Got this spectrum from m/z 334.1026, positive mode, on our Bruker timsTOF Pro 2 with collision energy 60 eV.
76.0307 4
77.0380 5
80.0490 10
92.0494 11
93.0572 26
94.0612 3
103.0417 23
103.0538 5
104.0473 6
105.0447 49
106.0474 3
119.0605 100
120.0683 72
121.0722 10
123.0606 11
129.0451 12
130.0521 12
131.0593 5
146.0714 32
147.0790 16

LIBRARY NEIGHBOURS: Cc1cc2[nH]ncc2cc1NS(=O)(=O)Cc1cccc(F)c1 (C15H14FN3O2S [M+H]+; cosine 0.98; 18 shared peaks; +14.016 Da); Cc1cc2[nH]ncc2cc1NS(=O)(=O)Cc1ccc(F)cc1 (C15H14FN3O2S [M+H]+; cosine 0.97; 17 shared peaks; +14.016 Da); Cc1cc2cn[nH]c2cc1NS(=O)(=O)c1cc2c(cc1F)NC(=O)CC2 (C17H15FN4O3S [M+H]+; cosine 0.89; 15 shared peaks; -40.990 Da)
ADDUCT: [M+H]+
FORMULA: C16H16FN3O2S
PRECURSOR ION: C16H17FN3O2S+
DIAGNOSTIC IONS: 77.0380 = phenyl
RDBE: 10
NAME: 1-(3-fluoro-4-methylphenyl)-N-(6-methyl-1H-indazol-5-yl)methanesulfonamide
SMILES: Cc1ccc(CS(=O)(=O)Nc2cc3cn[nH]c3cc2C)cc1F
